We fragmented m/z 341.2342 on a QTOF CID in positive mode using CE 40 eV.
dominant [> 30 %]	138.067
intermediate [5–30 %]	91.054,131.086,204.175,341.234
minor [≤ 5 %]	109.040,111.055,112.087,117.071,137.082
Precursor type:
[M+H]+
Elemental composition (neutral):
C20H28N4O
Putative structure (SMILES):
Cc1nn(C)c(N)c1C(=O)N1CCCCC1CCCc1ccccc1
